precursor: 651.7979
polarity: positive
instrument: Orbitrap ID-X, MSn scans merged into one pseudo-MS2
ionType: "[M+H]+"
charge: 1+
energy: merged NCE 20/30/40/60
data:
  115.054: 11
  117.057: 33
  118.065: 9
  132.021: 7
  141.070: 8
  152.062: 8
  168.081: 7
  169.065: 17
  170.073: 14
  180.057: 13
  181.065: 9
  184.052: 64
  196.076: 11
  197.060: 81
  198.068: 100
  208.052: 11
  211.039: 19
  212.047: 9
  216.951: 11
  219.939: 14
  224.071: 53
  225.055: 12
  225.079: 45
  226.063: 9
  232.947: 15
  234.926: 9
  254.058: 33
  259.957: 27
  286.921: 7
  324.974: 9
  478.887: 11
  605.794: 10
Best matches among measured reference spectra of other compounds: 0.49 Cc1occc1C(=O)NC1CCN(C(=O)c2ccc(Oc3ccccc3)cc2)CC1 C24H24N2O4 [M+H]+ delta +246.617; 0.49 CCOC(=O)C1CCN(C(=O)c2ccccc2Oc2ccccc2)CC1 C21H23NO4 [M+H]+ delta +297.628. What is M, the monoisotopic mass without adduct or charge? 650.7901. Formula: C15H12I3NO4. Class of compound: Organic acids and derivatives > Carboxylic acids and derivatives > Amino acids, peptides, and analogues. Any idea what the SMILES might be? NC(Cc1cc(I)c(Oc2ccc(O)c(I)c2)c(I)c1)C(=O)O. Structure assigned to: liothyronine.
